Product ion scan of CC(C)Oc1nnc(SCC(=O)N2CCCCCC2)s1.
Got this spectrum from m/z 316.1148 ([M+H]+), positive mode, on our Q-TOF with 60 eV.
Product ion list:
STRONG (over 30%) at m/z 71.0240 98.0968 100.1125 144.0847.
MEDIUM (5 to 30%) at m/z 76.9516 81.0700 83.0856 84.0809 87.0010 102.9966 112.1121 146.9689 172.0800 174.9629.
WEAK (up to 5%) at m/z 70.0651 79.0551.
